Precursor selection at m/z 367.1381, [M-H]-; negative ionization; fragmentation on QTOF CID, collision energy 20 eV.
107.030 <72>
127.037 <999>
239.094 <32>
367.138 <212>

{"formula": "C20H18F2N4O", "groups": "amide; benzene ring; aryl fluoride", "smiles": "Cc1cc(F)c(C(=O)Nc2ccc(-c3nnc4n3CCCC4)cc2)c(F)c1"}
